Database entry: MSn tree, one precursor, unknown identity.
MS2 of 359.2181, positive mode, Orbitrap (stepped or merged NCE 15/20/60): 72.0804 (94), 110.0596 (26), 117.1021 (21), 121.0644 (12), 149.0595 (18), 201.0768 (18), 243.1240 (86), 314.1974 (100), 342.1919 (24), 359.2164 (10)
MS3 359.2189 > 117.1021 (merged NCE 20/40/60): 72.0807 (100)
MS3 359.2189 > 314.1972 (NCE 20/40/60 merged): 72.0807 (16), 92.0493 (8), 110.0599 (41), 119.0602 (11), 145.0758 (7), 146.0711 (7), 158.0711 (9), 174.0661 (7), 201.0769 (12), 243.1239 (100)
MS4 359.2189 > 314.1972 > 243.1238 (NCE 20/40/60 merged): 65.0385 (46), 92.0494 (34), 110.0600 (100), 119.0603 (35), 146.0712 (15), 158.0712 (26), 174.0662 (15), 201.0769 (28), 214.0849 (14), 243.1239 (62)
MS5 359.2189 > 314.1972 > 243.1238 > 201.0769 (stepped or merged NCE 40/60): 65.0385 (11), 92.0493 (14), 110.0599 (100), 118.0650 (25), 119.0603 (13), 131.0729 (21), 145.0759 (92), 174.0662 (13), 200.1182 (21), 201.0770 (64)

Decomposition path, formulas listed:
C18H27N6O2+ -(C13H14N4O)-> C5H13N2O+
C18H27N6O2+ -(CH3NO)-> C17H24N5O+ -(C4H9N)-> C13H15N4O+ -(C3H6)-> C10H9N4O+
1. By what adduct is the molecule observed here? [M+H]+
2. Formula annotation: C18H26N6O2
3. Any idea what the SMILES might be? C(N)(=O)C(CCC)NC(=O)Nc1cnn(-c2cc(C)ccn2)c1CCC
